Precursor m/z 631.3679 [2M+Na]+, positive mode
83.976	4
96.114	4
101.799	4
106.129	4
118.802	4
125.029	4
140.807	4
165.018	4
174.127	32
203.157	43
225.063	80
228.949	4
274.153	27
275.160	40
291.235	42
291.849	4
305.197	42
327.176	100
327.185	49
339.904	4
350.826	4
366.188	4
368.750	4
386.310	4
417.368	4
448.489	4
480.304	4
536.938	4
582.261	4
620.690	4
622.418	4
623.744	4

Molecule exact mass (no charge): 304.1899. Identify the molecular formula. C16H24N4O2. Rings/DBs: 7. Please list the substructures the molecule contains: amide; imide; secondary amine; tertiary amine; urea; benzene ring; pyrrolidine. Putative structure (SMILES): c1cccc(C(CN2CCCC2)NCC(=O)NC(=O)NC)c1. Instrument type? Bruker timsTOF Pro 2. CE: 20/40/60 eV combined. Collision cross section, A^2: 268.3.
